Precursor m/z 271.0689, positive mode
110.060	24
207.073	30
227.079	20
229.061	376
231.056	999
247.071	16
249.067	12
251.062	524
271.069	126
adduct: [M+H]+
formula: C12H9F3N2O2
neutral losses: FH (hydrogen fluoride) to 251.062
smiles: O=C(O)c1cn(Cc2ccccn2)cc1C(F)(F)F
instrument: Orbitrap ID-X
collision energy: 15% (normalized)
